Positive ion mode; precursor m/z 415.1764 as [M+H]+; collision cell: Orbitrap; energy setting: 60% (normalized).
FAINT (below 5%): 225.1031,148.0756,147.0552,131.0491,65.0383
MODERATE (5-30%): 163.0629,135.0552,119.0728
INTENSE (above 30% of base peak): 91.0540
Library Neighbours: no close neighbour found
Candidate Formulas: C24H22N4O3 (-0.2 ppm), C14H28F2N6O2S2 (+1.9 ppm), C11H27ClF4N8S (-3.1 ppm); 73 CHNOPSFCl formulas within 5 ppm
Formula: C24H22N4O3
Smiles: CC(NC(=O)OCc1ccccc1)c1ccc(C(=O)Nc2ccnc3[nH]ccc23)cc1
